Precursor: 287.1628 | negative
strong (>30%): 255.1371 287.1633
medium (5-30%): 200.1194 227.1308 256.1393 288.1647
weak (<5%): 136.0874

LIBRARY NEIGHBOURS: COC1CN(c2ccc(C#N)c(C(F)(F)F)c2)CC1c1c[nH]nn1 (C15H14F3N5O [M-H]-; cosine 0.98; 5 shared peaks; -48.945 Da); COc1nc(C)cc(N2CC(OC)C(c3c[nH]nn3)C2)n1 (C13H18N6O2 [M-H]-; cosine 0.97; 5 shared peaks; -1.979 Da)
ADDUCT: [M-H]-
FORMULA: C14H20N6O
FRAGMENTS: 255.1371 C13H15N6-, 200.1194 C12H14N3-, 136.0874 C7H10N3-
GROUPS: methoxy; pyrrolidine; pyrimidine
SMILES: CCc1nc(C)cc(N2CC(OC)C(c3c[nH]nn3)C2)n1
INSTRUMENT: Bruker timsTOF Pro 2
COLLISION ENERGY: 20 eV
CCS: 180.0
